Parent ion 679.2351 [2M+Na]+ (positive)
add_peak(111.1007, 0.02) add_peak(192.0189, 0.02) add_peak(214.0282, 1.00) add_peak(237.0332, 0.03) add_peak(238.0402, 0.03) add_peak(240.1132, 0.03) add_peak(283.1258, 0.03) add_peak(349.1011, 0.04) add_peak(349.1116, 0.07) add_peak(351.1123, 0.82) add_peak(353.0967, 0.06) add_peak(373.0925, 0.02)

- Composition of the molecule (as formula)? C18H17FN2O3
- Which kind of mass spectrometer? Bruker timsTOF Pro 2
- CE: 60 eV
- Collision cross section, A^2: 250.2
